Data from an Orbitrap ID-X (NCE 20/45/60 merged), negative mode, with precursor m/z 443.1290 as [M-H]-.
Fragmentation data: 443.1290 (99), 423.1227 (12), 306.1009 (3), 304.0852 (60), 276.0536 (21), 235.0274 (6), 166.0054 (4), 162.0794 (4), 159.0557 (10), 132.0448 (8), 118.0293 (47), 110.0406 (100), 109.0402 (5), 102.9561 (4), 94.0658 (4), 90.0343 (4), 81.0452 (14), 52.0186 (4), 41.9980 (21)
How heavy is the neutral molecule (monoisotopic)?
444.1364
Ion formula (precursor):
C22H21ClFN4O3-
Peak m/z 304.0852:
C15H15ClN3O2-
Which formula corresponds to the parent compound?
C22H22ClFN4O3
How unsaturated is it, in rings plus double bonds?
13
What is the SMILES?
O=C(CN1CCC2(CC1)NC(=O)N(Cc1ccc(Cl)cc1)C2=O)Nc1ccccc1F
